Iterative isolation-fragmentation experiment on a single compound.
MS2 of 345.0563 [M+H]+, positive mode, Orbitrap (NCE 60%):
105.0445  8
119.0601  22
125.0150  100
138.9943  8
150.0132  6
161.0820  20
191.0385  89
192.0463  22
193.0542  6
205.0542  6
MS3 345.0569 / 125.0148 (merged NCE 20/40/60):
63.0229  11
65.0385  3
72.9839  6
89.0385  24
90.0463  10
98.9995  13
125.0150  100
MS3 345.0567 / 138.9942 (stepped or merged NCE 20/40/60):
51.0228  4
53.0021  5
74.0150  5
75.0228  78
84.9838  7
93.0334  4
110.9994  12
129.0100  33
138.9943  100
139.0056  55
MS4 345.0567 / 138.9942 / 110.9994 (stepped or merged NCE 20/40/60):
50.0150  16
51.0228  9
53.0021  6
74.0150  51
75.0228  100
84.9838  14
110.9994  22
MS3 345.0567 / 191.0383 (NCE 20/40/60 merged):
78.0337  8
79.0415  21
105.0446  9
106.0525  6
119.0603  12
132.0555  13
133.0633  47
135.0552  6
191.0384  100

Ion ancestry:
C16H14ClN4OS+, minus C9H8N4OS gives C7H6Cl+
C16H14ClN4OS+, minus C9H10N4S gives C7H4ClO+, minus CO gives C6H4Cl+
C16H14ClN4OS+, minus C8H7ClO gives C8H7N4S+
1. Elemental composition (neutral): C16H13ClN4OS
2. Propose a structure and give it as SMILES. n1nc(-c2cccnc2)n(C)c1SCC(=O)c1ccc(Cl)cc1
